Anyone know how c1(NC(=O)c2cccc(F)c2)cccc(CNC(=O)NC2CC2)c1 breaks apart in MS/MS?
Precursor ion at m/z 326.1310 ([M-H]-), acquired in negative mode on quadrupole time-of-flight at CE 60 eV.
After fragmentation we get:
SMALL [<5%] | 145.041 [C8H5N2O-]
MEDIUM [5-30%] | 118.030 [C7H4NO-]
LARGE [>30%] | 75.025 95.031 [C6H4F-]
